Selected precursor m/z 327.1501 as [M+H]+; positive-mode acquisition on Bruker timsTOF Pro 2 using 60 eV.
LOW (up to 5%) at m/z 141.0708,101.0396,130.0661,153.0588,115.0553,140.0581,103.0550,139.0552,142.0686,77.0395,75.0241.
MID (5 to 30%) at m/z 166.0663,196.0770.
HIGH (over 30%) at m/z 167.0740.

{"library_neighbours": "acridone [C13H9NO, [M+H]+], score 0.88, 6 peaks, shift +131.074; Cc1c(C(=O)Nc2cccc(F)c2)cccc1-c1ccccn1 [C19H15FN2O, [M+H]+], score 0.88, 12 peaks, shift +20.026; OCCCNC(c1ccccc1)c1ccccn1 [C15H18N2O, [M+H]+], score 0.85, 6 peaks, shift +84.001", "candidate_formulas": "C9H17F3N8O2 (+0.5 ppm), C22H18N2O (+2.8 ppm), C9H23ClN8OS (+7.4 ppm); 42 CHNOPSFCl formulas within 10 ppm", "formula": "C22H18N2O", "fragments": "196.0770 C13H10NO+, 167.0740 C12H9N+, 166.0663 C12H8N+", "smiles": "C#Cc1cccc(N(C)C(=O)c2cccc(-c3ccccn3)c2C)c1"}
